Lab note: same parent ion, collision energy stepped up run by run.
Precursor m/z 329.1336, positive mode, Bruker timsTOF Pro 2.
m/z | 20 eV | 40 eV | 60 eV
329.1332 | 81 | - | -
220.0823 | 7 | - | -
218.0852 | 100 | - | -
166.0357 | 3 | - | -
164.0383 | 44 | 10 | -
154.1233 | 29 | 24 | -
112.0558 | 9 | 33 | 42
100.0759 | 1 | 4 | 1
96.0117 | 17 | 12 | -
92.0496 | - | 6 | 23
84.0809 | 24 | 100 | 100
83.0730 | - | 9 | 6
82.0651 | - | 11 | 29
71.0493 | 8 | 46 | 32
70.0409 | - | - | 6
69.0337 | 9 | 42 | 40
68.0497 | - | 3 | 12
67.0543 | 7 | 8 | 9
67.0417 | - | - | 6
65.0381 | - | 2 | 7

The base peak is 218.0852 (C9H16NO3S+) when the collision energy is low and 84.0809 (C5H10N+) when it is high.
Adduct: [M+H]+
Fragments: 218.0852 C9H16NO3S+, 164.0383 C5H10NO3S+, 112.0558 C6H7FN+, 96.0117 CH6NO2S+, 92.0496 C6H6N+, 84.0809 C5H10N+, 82.0651 C5H8N+, 71.0493 C4H7O+
Formula: C15H21FN2O3S
Smiles: O=S(=O)(C1CCOC1)N1CCC(Nc2ccccc2F)CC1
Name: N-(2-fluorophenyl)-1-(oxolane-3-sulfonyl)piperidin-4-amine
